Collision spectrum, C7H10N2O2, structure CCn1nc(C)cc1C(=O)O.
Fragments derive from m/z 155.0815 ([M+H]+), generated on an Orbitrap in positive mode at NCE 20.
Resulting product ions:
127.050 100 C5H7N2O2+
155.081 87 C7H11N2O2+
109.039 66 C5H5N2O+
111.091 6 C6H11N2+
83.060 3 C4H7N2+
